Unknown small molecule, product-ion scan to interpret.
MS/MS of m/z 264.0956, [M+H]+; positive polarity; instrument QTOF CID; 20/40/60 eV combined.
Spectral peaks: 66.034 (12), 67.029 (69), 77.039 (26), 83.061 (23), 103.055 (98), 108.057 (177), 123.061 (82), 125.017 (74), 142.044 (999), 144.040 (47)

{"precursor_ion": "C13H15FN3S+", "fragments": "142.044 C5H8N3S+, 125.017 C5H5N2S+, 123.061 C8H8F+, 108.057 C5H6N3+, 103.055 C8H7+", "formula": "C13H14FN3S", "rdbe": "8", "groups": "aniline nitrogen; thioether; benzene ring; pyrimidine; aryl fluoride", "smiles": "c1cc(C(C)Sc2nc(C)cc(N)n2)ccc1F"}
